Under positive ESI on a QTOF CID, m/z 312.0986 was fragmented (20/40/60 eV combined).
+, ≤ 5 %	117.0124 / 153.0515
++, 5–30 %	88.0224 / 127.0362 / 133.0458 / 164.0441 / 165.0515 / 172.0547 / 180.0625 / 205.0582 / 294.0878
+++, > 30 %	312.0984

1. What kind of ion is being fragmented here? [M+H]+
2. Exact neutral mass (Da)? 311.0904
3. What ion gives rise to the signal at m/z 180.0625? C10H8F2N+
4. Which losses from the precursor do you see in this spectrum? H2O (water) to 294.0878
5. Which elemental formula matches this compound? C14H15F2N3OS
6. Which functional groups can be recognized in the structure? alcohol; aniline nitrogen; benzene ring; pyrrolidine; aryl fluoride
7. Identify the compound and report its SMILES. CCc1nsc(N2CC(O)CC2c2ccc(F)c(F)c2)n1
8. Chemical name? 5-(3,4-difluorophenyl)-1-(3-ethyl-1,2,4-thiadiazol-5-yl)pyrrolidin-3-ol
